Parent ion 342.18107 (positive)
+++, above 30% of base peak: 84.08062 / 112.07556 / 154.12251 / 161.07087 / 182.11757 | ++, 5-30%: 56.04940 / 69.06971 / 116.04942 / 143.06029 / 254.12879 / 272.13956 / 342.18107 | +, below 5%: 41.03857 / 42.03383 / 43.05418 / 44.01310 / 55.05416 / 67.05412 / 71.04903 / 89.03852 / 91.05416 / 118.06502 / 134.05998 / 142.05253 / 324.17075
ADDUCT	[M+H]+
FORMULA	C19H23N3O3
DIAGNOSTIC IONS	84.08062 = tetrahydropyridinium (piperidine type)
SMILES	CCCC(=O)N1CCCC(C(=O)Nc2cccc3c(=O)[nH]ccc23)C1
INSTRUMENT	Orbitrap ID-X, MSn scans merged into one pseudo-MS2
COLLISION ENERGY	merged NCE 20/30/40/60
